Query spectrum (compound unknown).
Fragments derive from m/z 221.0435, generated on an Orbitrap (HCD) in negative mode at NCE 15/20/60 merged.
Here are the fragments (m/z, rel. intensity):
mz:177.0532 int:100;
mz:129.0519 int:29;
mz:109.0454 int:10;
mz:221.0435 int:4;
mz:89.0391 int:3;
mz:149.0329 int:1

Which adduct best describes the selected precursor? [M-H]-. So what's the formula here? C9H9F3O3. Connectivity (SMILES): c1oc(C(C)C)c(C(=O)O)c1C(F)(F)F.
